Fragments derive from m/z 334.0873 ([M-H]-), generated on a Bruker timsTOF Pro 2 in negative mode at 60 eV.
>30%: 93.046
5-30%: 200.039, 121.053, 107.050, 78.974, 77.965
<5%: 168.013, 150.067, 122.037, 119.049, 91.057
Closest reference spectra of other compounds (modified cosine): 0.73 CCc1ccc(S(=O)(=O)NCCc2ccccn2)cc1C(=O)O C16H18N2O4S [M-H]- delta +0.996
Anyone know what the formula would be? C15H17N3O4S
Calculated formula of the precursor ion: C15H16N3O4S-
For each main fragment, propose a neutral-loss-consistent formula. 107.050 C7H7O-; 93.046 C5H5N2-; 77.965 NO2S-
Structural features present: amide; methoxy; sulfonamide; benzene ring; pyridine
Structure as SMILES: COc1ccc(C)cc1S(=O)(=O)NCC(=O)Nc1cccnc1
